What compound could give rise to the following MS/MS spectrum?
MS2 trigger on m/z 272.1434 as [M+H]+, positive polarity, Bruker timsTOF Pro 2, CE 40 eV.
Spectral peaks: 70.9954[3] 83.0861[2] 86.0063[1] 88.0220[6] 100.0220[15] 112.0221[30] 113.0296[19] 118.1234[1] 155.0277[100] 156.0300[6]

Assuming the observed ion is [M+H]+, M is 272.1434 - 1.0073 = 271.1361 Da.
Tolerance 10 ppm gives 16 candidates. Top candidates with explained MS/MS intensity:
C12H21N3O2S +2.5 ppm, 97%
C7H22ClN7S +5.6 ppm, 59%
C9H19F2N3O4 +6.5 ppm, 75%
C14H22ClNO2 +8.2 ppm, 56%
Of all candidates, C12H21N3O2S explains the product ions best (+2.5 ppm, RDBE 4).
Assigned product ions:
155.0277 C6H7N2OS+, loss of C6H15NO
113.0296 C5H7NS+, loss of C7H15N2O2
112.0221 C5H6NS+, loss of C7H16N2O2
100.0220 C4H6NS+, loss of C8H16N2O2
What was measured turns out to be Cc1ncc(CNC(=O)NC(CO)CC(C)C)s1, i.e. C12H21N3O2S.
